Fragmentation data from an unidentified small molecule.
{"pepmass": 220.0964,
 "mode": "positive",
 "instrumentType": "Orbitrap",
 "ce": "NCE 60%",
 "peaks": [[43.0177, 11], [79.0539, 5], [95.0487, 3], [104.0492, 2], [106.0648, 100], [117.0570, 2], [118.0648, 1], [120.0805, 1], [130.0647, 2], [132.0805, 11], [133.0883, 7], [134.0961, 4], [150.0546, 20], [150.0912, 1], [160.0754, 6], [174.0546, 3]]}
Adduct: [M+H]+
Formula: C12H13NO3
Rdbe: 7
Groups: carboxylic acid; amide; benzene ring
Smiles: CC(=O)N1CCCc2cc(C(=O)O)ccc21
